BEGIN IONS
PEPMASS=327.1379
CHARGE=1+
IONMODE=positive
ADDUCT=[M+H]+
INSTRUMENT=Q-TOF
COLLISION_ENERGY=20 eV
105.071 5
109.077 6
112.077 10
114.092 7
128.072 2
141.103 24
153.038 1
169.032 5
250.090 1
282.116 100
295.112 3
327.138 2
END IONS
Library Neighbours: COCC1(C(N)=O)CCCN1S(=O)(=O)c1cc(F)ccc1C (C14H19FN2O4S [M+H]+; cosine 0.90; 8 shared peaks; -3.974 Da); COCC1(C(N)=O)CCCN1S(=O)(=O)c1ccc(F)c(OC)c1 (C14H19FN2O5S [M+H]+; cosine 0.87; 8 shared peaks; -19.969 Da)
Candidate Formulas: C15H20ClFN4O (-1.1 ppm), C12H23FN2O5S (-1.7 ppm), C15H22N2O4S (+1.8 ppm); 53 CHNOPSFCl formulas within 10 ppm
Formula: C15H22N2O4S
Fragments: 282.116 C14H20NO3S+; 141.103 C7H13N2O+; 112.077 C6H10NO+
Smiles: CCc1ccccc1S(=O)(=O)N1CCCC1(COC)C(N)=O
Name: 1-(2-ethylbenzenesulfonyl)-2-(methoxymethyl)pyrrolidine-2-carboxamide
